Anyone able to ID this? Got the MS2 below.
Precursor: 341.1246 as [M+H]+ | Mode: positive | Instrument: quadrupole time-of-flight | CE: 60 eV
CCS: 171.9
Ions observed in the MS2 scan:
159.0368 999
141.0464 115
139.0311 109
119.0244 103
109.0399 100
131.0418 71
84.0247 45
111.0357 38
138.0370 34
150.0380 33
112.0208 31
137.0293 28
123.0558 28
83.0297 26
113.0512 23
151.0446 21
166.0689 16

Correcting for [M+H]+, the parent compound comes out at 341.1246 - 1.0073 = 340.1173 Da.
My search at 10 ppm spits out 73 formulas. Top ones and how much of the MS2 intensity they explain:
C15H24ClF2O2P +0.8 ppm, 96%
C15H18F2N4OS +1.1 ppm, 100%
C10H16N10O2S -1.5 ppm, 95%
C14H17FN4O5 -2.9 ppm, 96%
C10H13FN10O3 +5.0 ppm, 97%
Unlike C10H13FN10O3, C15H18F2N4OS can explain m/z 138.0370, namely as C7H8NS+.
Fragment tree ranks C15H18F2N4OS first (+1.1 ppm, RDBE 8).
Interpretation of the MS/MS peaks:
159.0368 C6H5F2N2O+, loss of C9H14N2S
141.0464 C6H6FN2O+, loss of C9H13FN2S
139.0311 C6H4FN2O+, loss of C9H15FN2S
138.0370 C7H8NS+, loss of C8H11F2N3O
131.0418 C5H5F2N2+, loss of C10H14N2OS
119.0244 C6H3N2O+, loss of C9H16F2N2S
112.0208 C5H6NS+, loss of C10H13F2N3O
111.0357 C5H4FN2+, loss of C10H15FN2OS
109.0399 C5H5N2O+, loss of C10H14F2N2S
Cleaved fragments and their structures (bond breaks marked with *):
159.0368 *C(=O)c1cnn(C)c1C(F)F
131.0418 *c1cnn(C)c1C(F)F
112.0208 *C(*)c1ncc(C)s1
109.0399 *C(=O)c1cnn(C)c1*
Assigned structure s1c(C)cnc1C1CCN(C(=O)c2cnn(C)c2C(F)F)CC1; molecular formula C15H18F2N4OS.
